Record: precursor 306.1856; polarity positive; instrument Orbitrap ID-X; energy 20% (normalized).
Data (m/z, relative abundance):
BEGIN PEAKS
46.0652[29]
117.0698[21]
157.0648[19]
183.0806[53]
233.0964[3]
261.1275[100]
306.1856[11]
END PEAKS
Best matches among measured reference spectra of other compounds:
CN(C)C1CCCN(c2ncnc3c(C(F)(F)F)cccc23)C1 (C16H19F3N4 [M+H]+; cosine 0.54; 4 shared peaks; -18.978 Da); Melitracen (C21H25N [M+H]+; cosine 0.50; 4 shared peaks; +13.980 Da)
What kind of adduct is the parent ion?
[M+H]+
What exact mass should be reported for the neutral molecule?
305.1780
Molecular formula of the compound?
C21H23NO
Assigned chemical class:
Naphthalenes
Groups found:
tertiary amine, benzene ring
Give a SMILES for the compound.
CN(C)C(CCOc1cccc2ccccc12)c1ccccc1
Proper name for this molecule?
Dapoxetine
